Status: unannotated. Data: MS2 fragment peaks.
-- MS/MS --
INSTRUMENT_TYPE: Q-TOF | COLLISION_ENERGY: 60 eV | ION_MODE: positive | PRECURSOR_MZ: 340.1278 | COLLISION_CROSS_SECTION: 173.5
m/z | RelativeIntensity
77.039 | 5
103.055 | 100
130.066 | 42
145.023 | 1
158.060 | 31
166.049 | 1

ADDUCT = [M+H]+
FORMULA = C16H16F3N3O2
SMILES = Cc1ccc2cc(C(=O)N3CC(C(N)=O)C(C(F)(F)F)C3)[nH]c2c1
